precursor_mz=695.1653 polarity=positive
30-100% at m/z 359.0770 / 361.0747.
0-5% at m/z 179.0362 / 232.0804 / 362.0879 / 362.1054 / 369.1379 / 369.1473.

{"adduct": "[2M+Na]+", "formula": "C16H17ClN2O4", "precursor_ion": "C32H34Cl2N4NaO8+", "fragments": "359.0770 C16H17ClN2NaO4+", "rdbe": "9", "smiles": "CC(Oc1ccccc1Cl)C(=O)N1CC(c2cc(CO)on2)C1", "instrument": "Bruker timsTOF Pro 2", "collision_energy": "20/40/60 eV combined", "ccs": "251.3"}
